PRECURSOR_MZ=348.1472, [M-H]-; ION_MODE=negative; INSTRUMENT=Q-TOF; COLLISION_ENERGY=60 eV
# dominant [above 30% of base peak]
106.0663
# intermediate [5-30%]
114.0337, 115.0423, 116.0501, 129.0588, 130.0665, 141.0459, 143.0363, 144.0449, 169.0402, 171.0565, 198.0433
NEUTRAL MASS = 349.1539
CANDIDATE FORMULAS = C19H19N5O2 (+1.7 ppm), C9H25FN5O6P (+5.2 ppm), C12H24N5O5P (+8.5 ppm), C11H26ClF2N5OS (+8.6 ppm), C17H18F3N5 (+8.7 ppm); 55 CHNOPSFCl formulas within 10 ppm
FORMULA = C19H19N5O2
FRAGMENTS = 169.0402 C10H5N2O-, 115.0423 C8H5N-, 106.0663 C7H8N-
SMILES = Cc1ccc(NC(=O)CN(C)C(=O)c2cccc(-n3ccnn3)c2)cc1
